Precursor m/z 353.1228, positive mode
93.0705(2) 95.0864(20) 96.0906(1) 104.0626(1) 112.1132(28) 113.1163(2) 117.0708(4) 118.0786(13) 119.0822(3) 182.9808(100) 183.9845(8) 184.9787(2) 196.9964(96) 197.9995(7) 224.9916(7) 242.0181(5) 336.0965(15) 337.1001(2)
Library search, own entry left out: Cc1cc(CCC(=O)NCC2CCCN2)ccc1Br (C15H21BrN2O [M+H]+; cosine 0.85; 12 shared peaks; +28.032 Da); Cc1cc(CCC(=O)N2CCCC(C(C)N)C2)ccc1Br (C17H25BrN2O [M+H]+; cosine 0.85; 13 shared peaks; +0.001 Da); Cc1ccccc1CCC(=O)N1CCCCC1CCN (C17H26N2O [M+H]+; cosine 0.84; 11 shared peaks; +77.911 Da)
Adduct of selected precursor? [M+H]+
What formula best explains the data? C17H25BrN2O
Annotate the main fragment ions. 196.9964 C9H10Br+, 182.9808 C8H8Br+, 112.1132 C7H14N+
Unsaturation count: 6
Detected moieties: amide; primary amine; benzene ring; aryl bromide
Proposed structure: Cc1ccc(CCC(=O)NC(CN)C2CCCC2)c(Br)c1
Which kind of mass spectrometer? Bruker timsTOF Pro 2
Which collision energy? 40 eV
Collision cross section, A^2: 172.1
